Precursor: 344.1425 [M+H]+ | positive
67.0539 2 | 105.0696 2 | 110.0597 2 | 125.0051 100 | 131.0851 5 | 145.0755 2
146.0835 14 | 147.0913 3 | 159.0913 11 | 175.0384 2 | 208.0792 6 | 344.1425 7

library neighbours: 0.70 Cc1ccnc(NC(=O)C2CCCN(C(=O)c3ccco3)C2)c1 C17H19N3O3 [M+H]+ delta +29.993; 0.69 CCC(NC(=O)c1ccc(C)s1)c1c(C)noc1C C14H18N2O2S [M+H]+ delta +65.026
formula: C18H21N3O2S
fragments: 208.0792 C11H14NOS+; 159.0913 C10H11N2+; 146.0835 C9H10N2+; 125.0051 C6H5OS+
name: 3-cyclopropyl-6-{[1-(4-methylthiophene-2-carbonyl)pyrrolidin-3-yl]methoxy}pyridazine
smiles: Cc1csc(C(=O)N2CCC(COc3ccc(C4CC4)nn3)C2)c1
instrument: Orbitrap ID-X
collision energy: NCE 45%
